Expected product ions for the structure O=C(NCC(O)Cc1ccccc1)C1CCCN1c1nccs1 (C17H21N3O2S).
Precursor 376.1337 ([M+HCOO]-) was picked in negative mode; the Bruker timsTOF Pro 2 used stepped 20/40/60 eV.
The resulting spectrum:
strong (>30%): 330.1292 238.0666 312.1176
medium (5-30%): 138.0667
weak (<5%): 164.0835 204.0794
